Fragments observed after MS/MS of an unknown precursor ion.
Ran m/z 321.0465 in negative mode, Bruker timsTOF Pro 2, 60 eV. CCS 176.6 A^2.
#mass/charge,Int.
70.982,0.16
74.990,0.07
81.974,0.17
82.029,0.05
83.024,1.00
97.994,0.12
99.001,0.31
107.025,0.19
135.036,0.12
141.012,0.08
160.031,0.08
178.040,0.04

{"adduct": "[M-H]-", "neutral_mass": "322.0536", "precursor_ion": "C13H10FN4O3S-", "formula": "C13H11FN4O3S", "smiles": "CC(=O)Nc1nc(C(=O)Nc2ccc(F)c(C(N)=O)c2)cs1"}
